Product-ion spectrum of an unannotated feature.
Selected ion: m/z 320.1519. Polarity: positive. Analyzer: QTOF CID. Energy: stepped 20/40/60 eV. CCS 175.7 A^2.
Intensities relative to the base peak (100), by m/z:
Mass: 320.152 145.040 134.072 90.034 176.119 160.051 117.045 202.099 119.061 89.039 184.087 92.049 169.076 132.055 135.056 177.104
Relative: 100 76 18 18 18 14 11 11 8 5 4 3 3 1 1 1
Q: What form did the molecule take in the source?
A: [M+H]+
Q: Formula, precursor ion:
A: C18H18N5O+
Q: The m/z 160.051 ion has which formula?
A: C8H6N3O+
Q: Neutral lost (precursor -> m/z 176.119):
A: C8H4N2O
Q: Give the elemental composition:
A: C18H17N5O
Q: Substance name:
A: N-(1-propyl-1H-1,3-benzodiazol-2-yl)-1H-indazole-3-carboxamide
Q: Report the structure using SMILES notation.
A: CCCn1c(NC(=O)c2n[nH]c3ccccc23)nc2ccccc21
